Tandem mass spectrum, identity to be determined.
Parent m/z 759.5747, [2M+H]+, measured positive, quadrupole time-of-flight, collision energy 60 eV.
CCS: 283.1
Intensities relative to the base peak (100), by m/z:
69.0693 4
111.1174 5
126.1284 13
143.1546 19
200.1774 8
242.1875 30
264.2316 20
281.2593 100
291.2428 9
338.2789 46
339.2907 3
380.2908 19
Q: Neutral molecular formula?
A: C21H37N3O3
Q: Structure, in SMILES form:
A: CC(=O)NCC(=O)NCC1CCC(CNC(=O)C2CC(C(C)(C)C)C2)CC1
